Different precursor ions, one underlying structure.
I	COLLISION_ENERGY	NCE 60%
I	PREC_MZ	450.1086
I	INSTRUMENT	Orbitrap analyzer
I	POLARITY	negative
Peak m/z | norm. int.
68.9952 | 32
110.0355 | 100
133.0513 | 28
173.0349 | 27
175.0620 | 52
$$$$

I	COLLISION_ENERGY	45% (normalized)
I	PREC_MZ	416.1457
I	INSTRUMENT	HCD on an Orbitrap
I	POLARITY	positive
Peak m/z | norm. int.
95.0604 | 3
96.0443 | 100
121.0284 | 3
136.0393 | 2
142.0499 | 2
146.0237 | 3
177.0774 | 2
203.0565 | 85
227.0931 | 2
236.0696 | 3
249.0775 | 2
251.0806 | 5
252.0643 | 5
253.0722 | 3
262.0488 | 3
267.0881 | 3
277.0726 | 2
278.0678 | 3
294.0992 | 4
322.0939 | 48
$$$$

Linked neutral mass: 415.1392 from 450.1086 as [M+Cl]-, 415.1384 from 416.1457 as [M+H]+
Formula: C21H17N7O3
Fragments: from the [M+H]+ precursor, 322.0939 C16H12N5O3+, 294.0992 C15H12N5O2+, 203.0565 C9H7N4O2+, 146.0237 C8H4NO2+, 95.0604 C5H7N2+
Smiles: Cc1c(C(=O)Nc2cccc(C(=O)Nc3ccncc3)c2)cnn1-c1ccc(=O)[nH]n1
